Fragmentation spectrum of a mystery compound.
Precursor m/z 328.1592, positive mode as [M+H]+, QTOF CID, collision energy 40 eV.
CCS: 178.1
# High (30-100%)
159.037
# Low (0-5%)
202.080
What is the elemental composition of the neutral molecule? C14H19F2N5O2. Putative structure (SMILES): CC(NC(=O)c1cc(C(F)F)n(C)n1)c1nc(C(C)(C)C)no1.
